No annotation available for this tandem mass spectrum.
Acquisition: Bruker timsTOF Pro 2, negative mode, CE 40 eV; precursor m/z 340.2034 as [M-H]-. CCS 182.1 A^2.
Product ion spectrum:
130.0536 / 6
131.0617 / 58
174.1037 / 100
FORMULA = C20H27N3O2
SMILES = C(Cc1nc2ccccc2[nH]1)N(C)C(=O)C1CCOC2(CCCC2)C1
